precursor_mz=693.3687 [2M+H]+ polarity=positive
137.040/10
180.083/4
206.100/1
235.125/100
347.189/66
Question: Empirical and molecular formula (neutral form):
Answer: C18H23FN4O2
Question: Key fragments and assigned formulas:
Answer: 137.040 C8H6FO+
Question: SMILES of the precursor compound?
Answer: CCCc1noc(CN2CCN(C(=O)c3ccc(C)c(F)c3)CC2)n1
Question: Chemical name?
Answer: 1-(3-fluoro-4-methylbenzoyl)-4-[(3-propyl-1,2,4-oxadiazol-5-yl)methyl]piperazine
Question: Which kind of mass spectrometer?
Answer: Bruker timsTOF Pro 2
Question: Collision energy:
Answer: 20/40/60 eV combined
Question: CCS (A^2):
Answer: 268.4
